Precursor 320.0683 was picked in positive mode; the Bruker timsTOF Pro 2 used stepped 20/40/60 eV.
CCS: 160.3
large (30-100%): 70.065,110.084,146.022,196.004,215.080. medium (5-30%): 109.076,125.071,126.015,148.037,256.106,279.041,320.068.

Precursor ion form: [M+H]+. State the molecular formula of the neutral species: C12H12F3N3O2S. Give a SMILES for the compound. N#CCCN(C1CC1)S(=O)(=O)c1ccc(C(F)(F)F)cn1.
